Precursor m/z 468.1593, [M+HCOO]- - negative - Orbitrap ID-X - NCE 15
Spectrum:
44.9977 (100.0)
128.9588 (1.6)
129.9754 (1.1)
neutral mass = 423.1619
formula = C21H19F2N7O
precursor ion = C22H20F2N7O3-
smiles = Cc1nn(C)c2nc(-c3ccccc3)cc(C(=O)N3CCn4c(nnc4C(F)F)C3)c12
